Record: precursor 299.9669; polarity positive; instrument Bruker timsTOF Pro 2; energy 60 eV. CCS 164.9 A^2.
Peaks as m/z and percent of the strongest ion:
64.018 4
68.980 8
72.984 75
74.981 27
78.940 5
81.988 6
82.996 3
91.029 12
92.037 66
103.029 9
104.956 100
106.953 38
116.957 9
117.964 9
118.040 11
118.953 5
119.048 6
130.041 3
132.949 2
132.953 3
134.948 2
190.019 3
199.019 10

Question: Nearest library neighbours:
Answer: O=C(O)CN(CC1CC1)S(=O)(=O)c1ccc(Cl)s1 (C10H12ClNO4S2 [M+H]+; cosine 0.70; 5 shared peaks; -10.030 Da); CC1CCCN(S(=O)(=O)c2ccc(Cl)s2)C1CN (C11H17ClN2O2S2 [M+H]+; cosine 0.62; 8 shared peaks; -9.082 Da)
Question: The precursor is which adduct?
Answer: [M+H]+
Question: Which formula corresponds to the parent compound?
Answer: C10H6ClN3O2S2
Question: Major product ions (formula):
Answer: 118.040 C6H4N3+; 117.964 C4H3ClS+; 116.957 C4H2ClS+; 103.029 C6H3N2+; 92.037 C5H4N2+; 91.029 C5H3N2+; 82.996 C4H3S+; 81.988 C4H2S+
Question: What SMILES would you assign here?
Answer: c1cc(Cl)sc1S(=O)(=O)Nc1cc(C#N)ccn1
